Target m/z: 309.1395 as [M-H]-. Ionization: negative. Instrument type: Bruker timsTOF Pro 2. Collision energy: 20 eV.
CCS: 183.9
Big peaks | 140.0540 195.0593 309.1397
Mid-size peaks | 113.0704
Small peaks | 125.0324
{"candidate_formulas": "C14H22N4O2S (+1.4 ppm), C13H24ClFN2O3 (+2.7 ppm), C11H20F6N2O (-3.9 ppm), C13H27ClN2O2S (-4.5 ppm); 28 CHNOPSFCl formulas within 10 ppm", "formula": "C14H22N4O2S", "groups": "lactam; urea; piperazine; thiazole", "smiles": "CC1CN(C(=O)NCc2nc(C(C)(C)C)cs2)CC(=O)N1"}
